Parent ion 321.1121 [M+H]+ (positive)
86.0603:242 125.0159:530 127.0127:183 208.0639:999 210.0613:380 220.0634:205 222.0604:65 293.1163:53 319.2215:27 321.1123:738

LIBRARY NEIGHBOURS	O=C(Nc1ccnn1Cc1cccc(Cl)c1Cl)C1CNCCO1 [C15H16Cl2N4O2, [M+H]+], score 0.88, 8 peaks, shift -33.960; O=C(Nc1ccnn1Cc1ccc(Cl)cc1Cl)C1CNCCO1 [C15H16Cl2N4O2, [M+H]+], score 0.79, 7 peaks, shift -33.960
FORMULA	C15H17ClN4O2
NEUTRAL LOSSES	CO (carbon monoxide) to 293.1163
RDBE	9
GROUPS	amide; secondary amine; benzene ring; morpholine; pyrazole; aryl chloride
SMILES	O=C(Nc1ccnn1Cc1ccc(Cl)cc1)C1CNCCO1
NAME	N-{1-[(4-chlorophenyl)methyl]-1H-pyrazol-5-yl}morpholine-2-carboxamide
INSTRUMENT	Bruker timsTOF Pro 2
COLLISION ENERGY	20 eV
CCS	170.4
